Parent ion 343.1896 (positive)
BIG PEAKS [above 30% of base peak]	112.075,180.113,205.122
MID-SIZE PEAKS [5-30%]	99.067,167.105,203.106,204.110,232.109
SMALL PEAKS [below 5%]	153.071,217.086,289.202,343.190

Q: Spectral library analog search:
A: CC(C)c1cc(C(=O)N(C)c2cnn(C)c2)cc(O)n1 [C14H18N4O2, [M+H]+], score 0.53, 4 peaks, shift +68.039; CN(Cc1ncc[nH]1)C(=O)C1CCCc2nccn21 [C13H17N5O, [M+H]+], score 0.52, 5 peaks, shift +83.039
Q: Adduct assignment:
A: [M]+
Q: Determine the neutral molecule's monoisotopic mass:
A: 343.1896
Q: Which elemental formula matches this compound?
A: C19H25N3O3
Q: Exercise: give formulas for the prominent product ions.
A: 217.086 C13H13O3+; 205.122 C13H17O2+; 203.106 C13H15O2+; 180.113 C9H14N3O+; 167.105 C8H13N3O+; 112.075 C6H10NO+; 99.067 C5H9NO+
Q: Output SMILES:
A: c1(C)c(C)c(O)c(C)c2c1OC(C)(C(=O)NCCn1cccn1)CC2
Q: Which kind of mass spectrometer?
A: Orbitrap ID-X
Q: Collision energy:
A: NCE 20/30/60 merged
